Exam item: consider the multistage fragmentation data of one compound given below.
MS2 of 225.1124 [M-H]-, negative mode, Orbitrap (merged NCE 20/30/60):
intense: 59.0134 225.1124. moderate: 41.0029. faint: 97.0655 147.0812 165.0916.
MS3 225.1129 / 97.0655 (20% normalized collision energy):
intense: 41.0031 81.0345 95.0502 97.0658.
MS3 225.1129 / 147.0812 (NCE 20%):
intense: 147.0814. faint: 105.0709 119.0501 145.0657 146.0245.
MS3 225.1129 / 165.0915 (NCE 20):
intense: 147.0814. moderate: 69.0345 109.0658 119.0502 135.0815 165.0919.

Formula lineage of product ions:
C12H17O4-, minus C6H8O3 gives C6H9O-
C12H17O4-, minus C2H6O3 gives C10H11O-
C12H17O4-, minus C2H4O2 gives C10H13O2-
FORMULA	C12H18O4
SMILES	O=C(O)CC1CCC(=O)C1CC=CCCO
NAME	12-hydroxyjasmonic acid
